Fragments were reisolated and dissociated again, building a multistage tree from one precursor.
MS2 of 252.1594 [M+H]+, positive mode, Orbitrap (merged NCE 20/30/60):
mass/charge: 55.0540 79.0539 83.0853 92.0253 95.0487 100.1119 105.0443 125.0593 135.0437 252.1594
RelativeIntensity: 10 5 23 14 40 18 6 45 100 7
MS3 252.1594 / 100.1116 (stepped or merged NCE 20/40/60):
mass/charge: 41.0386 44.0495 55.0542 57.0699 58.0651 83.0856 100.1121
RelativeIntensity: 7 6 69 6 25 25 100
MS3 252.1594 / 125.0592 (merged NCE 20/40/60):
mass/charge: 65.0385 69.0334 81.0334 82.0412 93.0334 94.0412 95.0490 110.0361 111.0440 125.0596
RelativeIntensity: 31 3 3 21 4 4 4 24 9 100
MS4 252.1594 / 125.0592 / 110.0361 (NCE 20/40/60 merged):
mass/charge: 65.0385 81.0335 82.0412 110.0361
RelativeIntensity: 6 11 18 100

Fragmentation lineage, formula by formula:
C14H22NO3+, minus C8H8O3 gives C6H14N+
C14H22NO3+, minus C7H13NO gives C7H9O2+, minus CH3 gives C6H6O2+
Q: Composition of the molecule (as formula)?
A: C14H21NO3
Q: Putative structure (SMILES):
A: c1(C(=O)NC(CO)CC(C)C)cccc(OC)c1
